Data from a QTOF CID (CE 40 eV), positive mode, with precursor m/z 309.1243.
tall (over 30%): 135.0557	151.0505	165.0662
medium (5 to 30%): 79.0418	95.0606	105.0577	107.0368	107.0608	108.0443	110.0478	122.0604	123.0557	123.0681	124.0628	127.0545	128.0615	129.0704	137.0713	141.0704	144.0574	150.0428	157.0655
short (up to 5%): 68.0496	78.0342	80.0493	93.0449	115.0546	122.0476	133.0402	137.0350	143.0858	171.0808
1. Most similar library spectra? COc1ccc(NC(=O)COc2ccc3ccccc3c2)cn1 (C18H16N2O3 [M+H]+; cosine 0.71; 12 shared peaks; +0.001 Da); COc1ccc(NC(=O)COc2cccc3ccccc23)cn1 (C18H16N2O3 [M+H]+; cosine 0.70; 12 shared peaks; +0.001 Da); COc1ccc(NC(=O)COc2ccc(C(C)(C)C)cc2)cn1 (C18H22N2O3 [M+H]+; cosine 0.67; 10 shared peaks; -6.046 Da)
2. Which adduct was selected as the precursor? [M+H]+
3. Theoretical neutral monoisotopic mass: 308.1161
4. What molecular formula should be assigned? C18H16N2O3
5. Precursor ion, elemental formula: C18H17N2O3+
6. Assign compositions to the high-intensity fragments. 165.0662 C8H9N2O2+; 151.0505 C7H7N2O2+; 150.0428 C7H6N2O2+; 137.0713 C7H9N2O+; 135.0557 C7H7N2O+; 129.0704 C10H9+; 127.0545 C10H7+; 123.0557 C6H7N2O+
7. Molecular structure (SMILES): COc1ncccc1NC(=O)COc1ccc2ccccc2c1
